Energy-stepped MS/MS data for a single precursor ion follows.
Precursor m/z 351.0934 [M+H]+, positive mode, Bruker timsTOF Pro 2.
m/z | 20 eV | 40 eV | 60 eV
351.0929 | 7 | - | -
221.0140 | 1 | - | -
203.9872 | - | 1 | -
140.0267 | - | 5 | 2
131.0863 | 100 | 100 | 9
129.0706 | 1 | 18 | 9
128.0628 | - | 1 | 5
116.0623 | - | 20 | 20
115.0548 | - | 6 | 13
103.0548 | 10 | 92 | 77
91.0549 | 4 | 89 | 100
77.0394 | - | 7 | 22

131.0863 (C10H11+) dominates at low energy and 91.0549 (C7H7+) at high energy.
1. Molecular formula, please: C17H19ClN2O2S
2. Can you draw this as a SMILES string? NS(=O)(=O)c1ccc(CNCC2(c3ccccc3)CC2)cc1Cl
